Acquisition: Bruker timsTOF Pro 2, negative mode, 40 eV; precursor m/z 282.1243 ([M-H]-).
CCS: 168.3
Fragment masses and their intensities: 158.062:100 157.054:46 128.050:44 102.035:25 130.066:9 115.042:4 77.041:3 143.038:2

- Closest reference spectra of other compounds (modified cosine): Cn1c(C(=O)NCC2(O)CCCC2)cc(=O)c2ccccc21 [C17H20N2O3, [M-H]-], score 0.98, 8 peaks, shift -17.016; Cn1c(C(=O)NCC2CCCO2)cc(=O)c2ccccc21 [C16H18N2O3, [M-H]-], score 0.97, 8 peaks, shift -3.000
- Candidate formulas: C8H21N5O4S (+0.5 ppm), C16H17N3O2 (-1.8 ppm), C13H18FN3O3 (-5.8 ppm); 21 CHNOPSFCl formulas within 10 ppm
- Formula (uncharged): C16H17N3O2
- Annotate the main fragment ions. 158.062 C10H8NO-; 157.054 C10H7NO-; 130.066 C9H8N-; 128.050 C9H6N-; 115.042 C8H5N-
- Best-matching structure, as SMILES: CCC(CC#N)NC(=O)c1cc(=O)c2ccccc2n1C
